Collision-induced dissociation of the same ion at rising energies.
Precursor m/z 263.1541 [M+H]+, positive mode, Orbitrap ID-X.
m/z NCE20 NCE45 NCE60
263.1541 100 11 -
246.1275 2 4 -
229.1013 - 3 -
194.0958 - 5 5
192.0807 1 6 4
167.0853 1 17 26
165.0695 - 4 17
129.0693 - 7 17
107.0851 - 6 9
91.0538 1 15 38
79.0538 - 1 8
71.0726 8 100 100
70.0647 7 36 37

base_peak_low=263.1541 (C18H19N2+); base_peak_high=71.0726 (C4H9N+)
- Which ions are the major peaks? 167.0853 C13H11+; 165.0695 C13H9+; 71.0726 C4H9N+; 70.0647 C4H8N+
- So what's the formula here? C18H18N2
- Best-matching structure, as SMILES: N#CC(c1ccccc1)(c1ccccc1)C1CCNC1
